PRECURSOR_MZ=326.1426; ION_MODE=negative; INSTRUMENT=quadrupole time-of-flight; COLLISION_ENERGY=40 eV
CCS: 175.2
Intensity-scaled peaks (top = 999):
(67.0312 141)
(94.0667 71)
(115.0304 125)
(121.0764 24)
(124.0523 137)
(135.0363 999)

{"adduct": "[M-H]-", "candidate_formulas": "C9H20ClF2N9 (+0.2 ppm), C17H18FN5O (+1.0 ppm), C16H23ClFN3O (-4.6 ppm), C11H20F3N5O3 (-6.0 ppm), C19H21NO4 (+8.6 ppm); 36 CHNOPSFCl formulas within 10 ppm", "formula": "C17H18FN5O", "fragments": "135.0363 C7H4FN2-; 124.0523 C5H6N3O-; 115.0304 C7H3N2-", "smiles": "CNC(=O)c1ccn(C2CCCN(c3cccc(F)c3C#N)C2)n1"}
